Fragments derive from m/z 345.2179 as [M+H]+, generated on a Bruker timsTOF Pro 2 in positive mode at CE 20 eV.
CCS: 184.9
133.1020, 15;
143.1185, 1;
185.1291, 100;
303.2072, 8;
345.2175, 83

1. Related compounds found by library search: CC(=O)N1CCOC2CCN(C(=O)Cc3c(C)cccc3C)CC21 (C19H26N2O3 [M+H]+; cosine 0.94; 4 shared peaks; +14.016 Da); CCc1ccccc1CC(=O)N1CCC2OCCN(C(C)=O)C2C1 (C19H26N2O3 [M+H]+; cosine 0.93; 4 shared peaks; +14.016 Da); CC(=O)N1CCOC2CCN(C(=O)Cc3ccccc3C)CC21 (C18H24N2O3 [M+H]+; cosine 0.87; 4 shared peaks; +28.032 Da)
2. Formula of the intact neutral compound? C20H28N2O3
3. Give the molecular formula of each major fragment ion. 303.2072 C18H27N2O2+, 185.1291 C9H17N2O2+, 133.1020 C10H13+
4. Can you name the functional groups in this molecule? amide, benzene ring, piperidine, morpholine
5. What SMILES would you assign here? CC(=O)N1CCOC2CCN(C(=O)Cc3c(C)cc(C)cc3C)CC21
